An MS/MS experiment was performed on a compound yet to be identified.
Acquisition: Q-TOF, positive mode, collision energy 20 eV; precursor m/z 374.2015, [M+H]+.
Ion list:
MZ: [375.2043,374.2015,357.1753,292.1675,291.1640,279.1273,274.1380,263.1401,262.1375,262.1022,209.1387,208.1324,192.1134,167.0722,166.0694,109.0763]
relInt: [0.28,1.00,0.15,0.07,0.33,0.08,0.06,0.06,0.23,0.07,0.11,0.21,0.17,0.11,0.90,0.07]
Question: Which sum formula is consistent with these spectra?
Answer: C19H27N5OS
Question: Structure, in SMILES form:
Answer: C1CC(=O)NC(c2cnn(CC)c2)C1NCc1cnc(C2CCCC2)s1
Question: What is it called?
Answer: (5R,6S)-5-{[(2-cyclopentyl-1,3-thiazol-5-yl)methyl]amino}-6-(1-ethyl-1H-pyrazol-4-yl)piperidin-2-one
